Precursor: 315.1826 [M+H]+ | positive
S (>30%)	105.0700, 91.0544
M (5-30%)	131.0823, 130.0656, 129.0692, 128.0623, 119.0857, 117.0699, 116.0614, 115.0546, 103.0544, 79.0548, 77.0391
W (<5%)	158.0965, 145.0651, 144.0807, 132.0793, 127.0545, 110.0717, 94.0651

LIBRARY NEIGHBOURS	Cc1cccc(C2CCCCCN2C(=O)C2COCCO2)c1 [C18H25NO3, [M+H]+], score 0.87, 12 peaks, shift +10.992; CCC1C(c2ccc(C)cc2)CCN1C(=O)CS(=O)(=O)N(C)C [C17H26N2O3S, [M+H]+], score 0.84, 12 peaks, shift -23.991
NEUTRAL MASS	314.1743
FORMULA	C17H22N4O2
PRECURSOR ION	C17H23N4O2+
FRAGMENTS	105.0700 C8H9+; 91.0544 C7H7+; 77.0391 C6H5+
SMILES	Cc1ccccc1CC(CO)NC(=O)Cn1cc(C2CC2)nn1
INSTRUMENT	Bruker timsTOF Pro 2
COLLISION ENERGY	60 eV
